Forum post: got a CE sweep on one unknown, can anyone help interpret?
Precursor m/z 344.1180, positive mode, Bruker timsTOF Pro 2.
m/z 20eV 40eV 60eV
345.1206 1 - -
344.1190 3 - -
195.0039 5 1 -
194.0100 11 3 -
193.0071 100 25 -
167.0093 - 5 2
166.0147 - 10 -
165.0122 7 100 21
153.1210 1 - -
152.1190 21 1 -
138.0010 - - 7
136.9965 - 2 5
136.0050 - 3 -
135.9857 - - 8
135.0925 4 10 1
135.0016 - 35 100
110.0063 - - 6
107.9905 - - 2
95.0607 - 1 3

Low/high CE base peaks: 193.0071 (C8H5N2O2S+) / 135.0016 (C6H3N2S+).
What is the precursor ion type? [M+H]+
Based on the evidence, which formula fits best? C16H17N5O2S
Putative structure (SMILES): s1ccc2c(=O)n(CC(=O)N3CCCC3c3cnn(C)c3)cnc12
